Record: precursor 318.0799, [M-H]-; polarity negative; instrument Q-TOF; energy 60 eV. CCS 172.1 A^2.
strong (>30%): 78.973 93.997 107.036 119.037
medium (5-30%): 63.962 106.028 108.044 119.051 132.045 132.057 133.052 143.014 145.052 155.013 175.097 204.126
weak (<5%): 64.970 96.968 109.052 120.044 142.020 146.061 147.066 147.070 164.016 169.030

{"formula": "C11H18ClN5O2S", "rdbe": "5", "groups": "aniline nitrogen, sulfonamide, piperidine, pyrimidine, aryl chloride", "smiles": "CS(=O)(=O)NCC1CCCN(c2ncnc(N)c2Cl)C1"}
